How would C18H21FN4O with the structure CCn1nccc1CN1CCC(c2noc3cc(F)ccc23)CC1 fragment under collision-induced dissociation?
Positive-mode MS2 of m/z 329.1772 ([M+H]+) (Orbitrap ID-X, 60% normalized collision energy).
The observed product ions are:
[54.0337,2], [81.0445,100], [82.0650,2], [99.0553,9], [109.0759,66]
